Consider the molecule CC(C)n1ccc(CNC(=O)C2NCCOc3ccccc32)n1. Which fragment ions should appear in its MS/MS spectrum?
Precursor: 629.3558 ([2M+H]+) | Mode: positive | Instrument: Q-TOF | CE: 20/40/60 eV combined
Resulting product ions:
faint: 140.119 [C7H14N3+],270.160 [C16H20N3O+]
moderate: 123.092 [C7H11N2+]
intense: 148.076 [C9H10NO+],315.182 [C17H23N4O2+]
